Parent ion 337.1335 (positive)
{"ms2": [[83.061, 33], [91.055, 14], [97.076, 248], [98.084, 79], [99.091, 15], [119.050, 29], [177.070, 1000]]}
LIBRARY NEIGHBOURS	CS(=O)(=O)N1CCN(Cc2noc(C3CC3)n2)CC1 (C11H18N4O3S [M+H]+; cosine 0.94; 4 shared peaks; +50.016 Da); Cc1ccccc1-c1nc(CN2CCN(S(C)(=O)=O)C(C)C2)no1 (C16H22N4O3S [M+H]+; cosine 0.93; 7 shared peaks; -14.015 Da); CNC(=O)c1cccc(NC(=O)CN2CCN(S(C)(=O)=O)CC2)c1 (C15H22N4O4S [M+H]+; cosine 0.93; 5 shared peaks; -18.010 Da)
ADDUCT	[M+H]+
FORMULA	C15H20N4O3S
FRAGMENTS	98.084 C5H10N2+, 97.076 C5H9N2+, 83.061 C4H7N2+
RDBE	8
SMILES	Cc1cccc(-c2nc(CN3CCN(S(C)(=O)=O)CC3)no2)c1
INSTRUMENT	Bruker timsTOF Pro 2
COLLISION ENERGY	40 eV
CCS	183.6
